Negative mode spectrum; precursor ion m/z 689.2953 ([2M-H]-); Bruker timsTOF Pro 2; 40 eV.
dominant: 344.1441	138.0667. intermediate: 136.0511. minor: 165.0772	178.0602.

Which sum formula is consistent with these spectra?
C18H23N3O2S
Determine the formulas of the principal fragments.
344.1441 C18H22N3O2S-, 138.0667 C6H8N3O-, 136.0511 C6H6N3O-
Structure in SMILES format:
Cc1cc(=O)[nH]c(CNC(=O)CSc2ccc(C(C)(C)C)cc2)n1
